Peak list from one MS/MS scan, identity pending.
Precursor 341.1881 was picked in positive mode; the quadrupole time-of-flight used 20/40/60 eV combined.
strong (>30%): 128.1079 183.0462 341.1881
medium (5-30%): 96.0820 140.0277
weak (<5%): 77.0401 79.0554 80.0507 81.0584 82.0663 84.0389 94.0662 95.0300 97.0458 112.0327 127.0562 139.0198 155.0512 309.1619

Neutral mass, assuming [M+H]+: 341.1881 - 1.0073 = 340.1808 Da.
Formula: C17H25FN2O4, +2.9 ppm, RDBE 6 (one of 41 candidates at 10 ppm).
Observed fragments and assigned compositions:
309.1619 C16H22FN2O3+, loss of methanol (CH4O)
183.0462 C9H8FO3+, loss of C8H18N2O
155.0512 C8H8FO2+, loss of C9H18N2O2
140.0277 C7H5FO2+, loss of C10H21N2O2
128.1079 C7H14NO+, loss of C10H12FNO3
112.0327 C6H5FO+, loss of C11H21N2O3
96.0820 C6H10N+, loss of C11H16FNO4
Result: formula C17H25FN2O4, SMILES COc1cc(F)c(C(=O)N(C)CC2CC(OC)CN2C)cc1OC
